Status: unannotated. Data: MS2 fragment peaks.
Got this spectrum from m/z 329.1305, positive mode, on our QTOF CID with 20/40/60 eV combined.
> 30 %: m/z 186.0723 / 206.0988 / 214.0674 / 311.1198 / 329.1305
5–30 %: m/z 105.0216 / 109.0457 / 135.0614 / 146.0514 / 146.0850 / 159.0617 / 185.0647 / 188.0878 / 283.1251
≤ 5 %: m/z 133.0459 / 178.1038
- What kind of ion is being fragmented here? [M+H]+
- Formula: C18H17FN2O3
- Canonical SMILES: O=C(O)c1ccc(C(=O)N2CCCC2Cc2cccc(F)c2)cn1
